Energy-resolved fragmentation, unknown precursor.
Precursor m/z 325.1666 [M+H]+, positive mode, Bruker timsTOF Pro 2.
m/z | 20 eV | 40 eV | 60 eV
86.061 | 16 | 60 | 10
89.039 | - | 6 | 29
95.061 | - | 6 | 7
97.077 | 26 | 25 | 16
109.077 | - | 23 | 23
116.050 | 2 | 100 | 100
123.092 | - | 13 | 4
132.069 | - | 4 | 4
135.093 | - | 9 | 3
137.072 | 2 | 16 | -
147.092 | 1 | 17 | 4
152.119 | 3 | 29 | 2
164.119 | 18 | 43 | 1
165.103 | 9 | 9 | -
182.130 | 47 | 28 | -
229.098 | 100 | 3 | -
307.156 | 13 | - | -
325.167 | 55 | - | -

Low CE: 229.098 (C13H13N2O2+) most intense. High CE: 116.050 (C8H6N+) most intense.
Key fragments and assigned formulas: 307.156 C18H19N4O+, 229.098 C13H13N2O2+, 182.130 C9H16N3O+, 164.119 C9H14N3+, 152.119 C8H14N3+, 147.092 C9H11N2+, 137.072 C7H9N2O+, 123.092 C7H11N2+
Assigned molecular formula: C18H20N4O2
Inferred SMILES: Cc1c(C2OCCC2NC(=O)Cc2ccc(C#N)cc2)cnn1C
